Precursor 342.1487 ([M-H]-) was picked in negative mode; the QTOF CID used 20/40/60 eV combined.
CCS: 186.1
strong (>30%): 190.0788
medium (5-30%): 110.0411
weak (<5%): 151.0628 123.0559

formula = C16H18FN7O
fragments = 190.0788 C10H9FN3-
groups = urea, benzene ring, pyrazole, aryl fluoride
smiles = Cc1cc(NC(=O)NCCCn2ccnn2)nn1-c1cccc(F)c1
name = 3-[1-(3-fluorophenyl)-5-methyl-1H-pyrazol-3-yl]-1-[3-(1H-1,2,3-triazol-1-yl)propyl]urea
